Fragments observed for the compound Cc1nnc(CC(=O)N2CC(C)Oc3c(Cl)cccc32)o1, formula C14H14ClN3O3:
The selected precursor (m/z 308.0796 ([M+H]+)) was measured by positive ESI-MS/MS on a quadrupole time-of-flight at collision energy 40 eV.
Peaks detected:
Mass | abundance
:-: | :-:
83.025 | 5
97.040 | 16
120.045 | 7
125.035 | 28
139.990 | 15
142.005 | 5
143.013 | 7
146.060 | 6
147.068 | 6
149.084 | 21
154.006 | 38
168.021 | 7
170.001 | 4
182.037 | 37
184.052 | 40
210.032 | 100
